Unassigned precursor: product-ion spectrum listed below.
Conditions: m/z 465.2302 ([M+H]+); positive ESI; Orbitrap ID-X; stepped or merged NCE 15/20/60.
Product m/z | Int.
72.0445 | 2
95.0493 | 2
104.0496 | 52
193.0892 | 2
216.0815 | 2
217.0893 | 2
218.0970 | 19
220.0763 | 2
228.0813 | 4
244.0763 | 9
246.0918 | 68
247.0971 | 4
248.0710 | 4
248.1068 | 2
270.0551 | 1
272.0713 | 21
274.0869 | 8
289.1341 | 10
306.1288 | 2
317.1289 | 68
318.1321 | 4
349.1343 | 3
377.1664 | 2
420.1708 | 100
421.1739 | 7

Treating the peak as [M+H]+ leaves a neutral of 465.2302 - 1.0073 = 464.2229 Da.
5 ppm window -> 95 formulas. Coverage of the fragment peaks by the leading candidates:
C27H33N2O3P +0.1 ppm, 69%
C26H29FN4O3 +1.2 ppm, 69%
C29H28N4O2 +3.7 ppm, 96%
On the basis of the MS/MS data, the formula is C29H28N4O2 (+3.7 ppm; 18 rings and double bonds).
Taking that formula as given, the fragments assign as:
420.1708 C27H22N3O2+, loss of dimethylamine or ethylamine (C2H7N)
272.0713 C18H10NO2+, loss of C11H19N3
244.0763 C17H10NO+, loss of C12H19N3O
218.0970 C16H12N+, loss of C13H17N3O2
104.0496 C7H6N+, loss of C22H23N3O2
Structure: CCNC(=O)C#Cc1ccc2c(C(=Nc3ccc(CN(C)C)cc3)c3ccccc3)c(O)[nH]c2c1 (C29H28N4O2).
